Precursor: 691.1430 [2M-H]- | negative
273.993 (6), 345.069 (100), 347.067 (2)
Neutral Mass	346.0754
Formula	C14H19ClN2O4S
Instrument	Bruker timsTOF Pro 2
Collision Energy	20 eV
Ccs	248.1
